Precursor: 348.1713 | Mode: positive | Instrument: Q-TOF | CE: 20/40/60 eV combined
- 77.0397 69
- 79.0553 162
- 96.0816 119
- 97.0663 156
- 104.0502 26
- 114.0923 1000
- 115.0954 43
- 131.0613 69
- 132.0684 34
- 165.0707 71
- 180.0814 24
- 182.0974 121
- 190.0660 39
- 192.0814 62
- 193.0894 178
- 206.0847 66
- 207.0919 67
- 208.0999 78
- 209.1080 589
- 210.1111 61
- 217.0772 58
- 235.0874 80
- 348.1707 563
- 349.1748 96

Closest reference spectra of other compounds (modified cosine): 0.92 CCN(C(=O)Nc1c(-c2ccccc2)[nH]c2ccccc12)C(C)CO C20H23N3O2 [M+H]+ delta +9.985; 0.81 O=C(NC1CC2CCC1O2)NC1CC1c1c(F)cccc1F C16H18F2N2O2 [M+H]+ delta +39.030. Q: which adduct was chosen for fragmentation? [M+H]+. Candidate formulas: C21H21N3O2 (+1.9 ppm), C11H28ClFN5O2P (-3.7 ppm), C11H27FN3O6P (+5.4 ppm), C16H19F2N7 (-8.6 ppm), C14H26N3O5P (+8.7 ppm); 52 CHNOPSFCl formulas within 10 ppm. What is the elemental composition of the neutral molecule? C21H21N3O2. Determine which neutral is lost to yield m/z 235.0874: C6H11NO. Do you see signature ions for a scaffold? 77.0397 = phenyl. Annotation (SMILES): O=C(Nc1c(-c2ccccc2)[nH]c2ccccc12)NC1CC2CCC1O2.
